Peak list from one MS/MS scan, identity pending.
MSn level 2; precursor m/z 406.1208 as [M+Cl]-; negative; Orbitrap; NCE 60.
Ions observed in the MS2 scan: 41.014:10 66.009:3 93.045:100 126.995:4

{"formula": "C19H22ClN5O", "smiles": "c1(Cl)ccc(OCCCCCCN=C(NC#N)Nc2ccncc2)cc1"}
